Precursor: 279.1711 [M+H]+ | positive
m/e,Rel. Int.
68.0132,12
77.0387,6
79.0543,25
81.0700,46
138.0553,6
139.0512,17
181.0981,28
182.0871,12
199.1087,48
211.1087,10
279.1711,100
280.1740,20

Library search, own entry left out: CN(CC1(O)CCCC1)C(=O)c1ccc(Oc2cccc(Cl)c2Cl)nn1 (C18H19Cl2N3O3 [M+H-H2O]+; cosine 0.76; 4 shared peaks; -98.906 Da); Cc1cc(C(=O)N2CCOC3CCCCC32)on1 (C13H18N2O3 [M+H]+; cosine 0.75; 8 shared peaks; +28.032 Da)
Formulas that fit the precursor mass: C12H23FN2O4 (-1.3 ppm), C15H22N2O3 (+2.8 ppm), C13H24F2N2S (+3.6 ppm), C14H27ClO3 (-3.8 ppm), C13H19FN6 (-6.1 ppm); 13 CHNOPSFCl formulas within 10 ppm
Deduce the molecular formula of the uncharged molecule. C15H22N2O3
Identify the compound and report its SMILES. C1CCC2(C1)CN(C(=O)c1cc(C(C)C)no1)CCO2
MS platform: Bruker timsTOF Pro 2
CE: 20/40/60 eV combined
Collision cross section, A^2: 169.0
